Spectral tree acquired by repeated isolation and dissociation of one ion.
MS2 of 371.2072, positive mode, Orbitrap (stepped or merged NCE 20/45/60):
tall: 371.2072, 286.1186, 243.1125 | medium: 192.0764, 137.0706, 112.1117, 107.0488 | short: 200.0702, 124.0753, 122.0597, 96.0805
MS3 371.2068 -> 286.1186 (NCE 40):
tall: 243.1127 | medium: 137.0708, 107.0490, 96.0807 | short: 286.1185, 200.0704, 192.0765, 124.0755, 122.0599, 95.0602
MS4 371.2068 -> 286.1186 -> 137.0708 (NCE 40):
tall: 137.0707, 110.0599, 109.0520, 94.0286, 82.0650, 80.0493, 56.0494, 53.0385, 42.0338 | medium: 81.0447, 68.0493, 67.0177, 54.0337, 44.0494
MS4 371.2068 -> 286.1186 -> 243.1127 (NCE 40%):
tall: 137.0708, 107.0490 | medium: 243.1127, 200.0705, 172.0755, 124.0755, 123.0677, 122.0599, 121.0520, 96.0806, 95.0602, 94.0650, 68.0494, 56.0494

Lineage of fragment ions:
C20H27N4O3+ -(C5H11N)-> C15H16N3O3+ -(C8H7NO2)-> C7H9N2O+
C20H27N4O3+ -(C5H11N)-> C15H16N3O3+ -(CHNO)-> C14H15N2O2+
By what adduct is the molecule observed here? [M+H]+
Which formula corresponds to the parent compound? C20H26N4O3
Give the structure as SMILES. CN1C(=O)NC(c2ccc(O)cc2)C2=C1CN(CCN1CCCCC1)C2=O
